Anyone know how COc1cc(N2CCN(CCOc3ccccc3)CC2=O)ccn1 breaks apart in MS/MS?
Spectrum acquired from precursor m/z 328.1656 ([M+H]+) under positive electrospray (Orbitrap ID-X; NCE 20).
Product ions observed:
119.049|2[C8H7O+]  139.087|2[C7H11N2O+]  151.087|9[C8H11N2O+]  163.087|28[C9H11N2O+]  164.107|2[C10H14NO+]  165.102|7[C9H13N2O+]  182.129|8[C9H16N3O+]  206.129|18[C11H16N3O+]  234.124|3[C12H16N3O2+]  300.171|100[C17H22N3O2+]  328.166|40[C18H22N3O3+]
